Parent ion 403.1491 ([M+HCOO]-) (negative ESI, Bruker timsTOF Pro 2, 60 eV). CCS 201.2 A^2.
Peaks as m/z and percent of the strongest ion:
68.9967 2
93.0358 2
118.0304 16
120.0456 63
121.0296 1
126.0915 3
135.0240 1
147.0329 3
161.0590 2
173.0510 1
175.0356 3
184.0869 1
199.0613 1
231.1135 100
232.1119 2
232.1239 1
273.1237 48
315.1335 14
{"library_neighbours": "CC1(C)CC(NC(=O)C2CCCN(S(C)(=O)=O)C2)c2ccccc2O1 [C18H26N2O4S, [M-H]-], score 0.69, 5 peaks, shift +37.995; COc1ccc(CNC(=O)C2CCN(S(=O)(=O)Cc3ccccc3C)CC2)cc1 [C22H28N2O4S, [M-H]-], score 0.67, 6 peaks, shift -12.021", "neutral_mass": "358.1504", "formula": "C17H21F3N2O3", "fragments": "273.1237 C15H17N2O3-, 231.1135 C13H15N2O2-, 120.0456 C7H6NO-", "smiles": "CC(=O)N1CCC(C(=O)NCc2ccc(OCC(F)(F)F)cc2)CC1"}
